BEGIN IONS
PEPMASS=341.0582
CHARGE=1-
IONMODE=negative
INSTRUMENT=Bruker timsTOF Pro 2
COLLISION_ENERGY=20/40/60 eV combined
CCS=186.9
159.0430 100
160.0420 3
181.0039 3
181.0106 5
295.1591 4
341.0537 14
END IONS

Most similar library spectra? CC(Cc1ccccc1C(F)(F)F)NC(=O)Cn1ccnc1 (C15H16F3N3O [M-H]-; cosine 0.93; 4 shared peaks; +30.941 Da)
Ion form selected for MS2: [M-H]-
Monoisotopic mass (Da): 342.0650
Give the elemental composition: C15H13F3N2O2S
Which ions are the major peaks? 159.0430 C8H6F3-
Structural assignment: Cc1sc(C(N)=O)cc1NC(=O)Cc1ccc(C(F)(F)F)cc1
Best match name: 5-methyl-4-{2-[4-(trifluoromethyl)phenyl]acetamido}thiophene-2-carboxamide
